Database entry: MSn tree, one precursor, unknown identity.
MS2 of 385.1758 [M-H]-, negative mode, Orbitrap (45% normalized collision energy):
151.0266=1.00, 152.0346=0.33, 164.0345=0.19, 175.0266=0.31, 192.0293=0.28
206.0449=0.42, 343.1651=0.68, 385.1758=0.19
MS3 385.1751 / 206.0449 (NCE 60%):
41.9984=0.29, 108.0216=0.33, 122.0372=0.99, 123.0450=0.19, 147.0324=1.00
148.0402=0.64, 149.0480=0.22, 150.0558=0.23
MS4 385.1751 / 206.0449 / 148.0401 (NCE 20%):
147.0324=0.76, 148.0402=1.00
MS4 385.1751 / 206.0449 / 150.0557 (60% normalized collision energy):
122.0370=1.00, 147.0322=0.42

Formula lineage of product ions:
C21H25N2O5-, minus C11H17NO gives C10H8NO4-, minus C2H2O2 gives C8H6NO2-
C21H25N2O5-, minus C11H17NO gives C10H8NO4-, minus C2O2 gives C8H8NO2-
1. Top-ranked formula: C21H26N2O5
2. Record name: Olodaterol
3. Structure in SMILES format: COc1ccc(CC(C)(C)NCC(O)c2cc(O)cc3c2OCC(=O)N3)cc1
